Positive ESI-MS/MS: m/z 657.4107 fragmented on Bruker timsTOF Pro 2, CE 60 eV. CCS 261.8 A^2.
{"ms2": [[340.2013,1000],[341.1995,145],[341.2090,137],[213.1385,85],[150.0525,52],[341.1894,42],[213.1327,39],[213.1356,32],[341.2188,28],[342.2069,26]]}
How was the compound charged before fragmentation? [2M+Na]+. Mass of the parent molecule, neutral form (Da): 317.2103. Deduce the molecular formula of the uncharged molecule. C18H27N3O2. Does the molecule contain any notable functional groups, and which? primary amine, urea, benzene ring, piperidine. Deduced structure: NCC1(c2ccccc2)CCN(C(=O)NCC2CCCO2)CC1.
